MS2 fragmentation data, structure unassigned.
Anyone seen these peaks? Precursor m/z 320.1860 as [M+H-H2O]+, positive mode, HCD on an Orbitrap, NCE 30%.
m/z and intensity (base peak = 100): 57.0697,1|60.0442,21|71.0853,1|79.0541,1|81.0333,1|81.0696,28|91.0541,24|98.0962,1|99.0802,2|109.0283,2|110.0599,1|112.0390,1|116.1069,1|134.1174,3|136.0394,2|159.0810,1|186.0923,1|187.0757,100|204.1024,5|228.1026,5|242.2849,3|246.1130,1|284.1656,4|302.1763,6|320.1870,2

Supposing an [M+H-H2O]+ ion, M works out to 320.1860 + 17.0033 = 337.1893 Da.
Accurate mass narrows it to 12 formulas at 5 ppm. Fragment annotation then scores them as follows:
C11H27N7O3S -1.0 ppm, 96%
C18H27NO5 +1.1 ppm, 94%
C12H28N5O4P +4.1 ppm, 48%
Result: C18H27NO5 (+1.1 ppm, RDBE 6). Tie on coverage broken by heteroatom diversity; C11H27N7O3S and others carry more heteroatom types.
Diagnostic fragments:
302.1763 C18H24NO3+, loss of water (H2O)
284.1656 C18H22NO2+, loss of two waters (H4O2)
228.1026 C14H14NO2+, loss of C4H12O2
204.1024 C12H14NO2+, loss of C6H12O2
187.0757 C12H11O2+, loss of C6H15NO2
91.0541 C7H7+, loss of C11H19NO4; benzyl/tropylium
81.0696 C6H9+, loss of C12H17NO4
60.0442 C2H6NO+, loss of C16H20O3
Q: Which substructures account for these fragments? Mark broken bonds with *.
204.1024 *NC(=O)CC(*)CC(=O)Cc1ccccc1
187.0757 *C(=O)CC(*)CC(=O)Cc1ccccc1
91.0541 *Cc1ccccc1
60.0442 *NC(*)CO
What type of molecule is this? Benzenoids / Benzene and substituted derivatives
Formula C18H27NO5 - structure CC(C)(O)CC(CO)NC(=O)CC(O)CC(=O)Cc1ccccc1.
